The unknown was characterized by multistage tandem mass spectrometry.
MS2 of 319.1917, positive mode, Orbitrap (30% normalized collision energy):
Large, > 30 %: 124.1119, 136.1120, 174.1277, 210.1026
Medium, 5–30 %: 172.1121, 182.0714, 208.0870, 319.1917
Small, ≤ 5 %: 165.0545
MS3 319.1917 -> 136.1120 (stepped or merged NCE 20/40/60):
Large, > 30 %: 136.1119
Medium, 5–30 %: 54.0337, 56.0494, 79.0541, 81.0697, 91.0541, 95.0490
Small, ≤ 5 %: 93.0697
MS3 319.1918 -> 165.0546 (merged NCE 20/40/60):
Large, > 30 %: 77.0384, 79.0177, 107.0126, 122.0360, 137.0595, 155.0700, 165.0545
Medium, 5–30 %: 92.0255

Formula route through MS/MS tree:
C20H23N4+ -(C11H9N3)-> C9H14N+
adduct	[M+H]+
formula	C20H22N4
smiles	N#Cc1cc(N2CC(N3CC4CCCC4C3)C2)nc2ccccc12
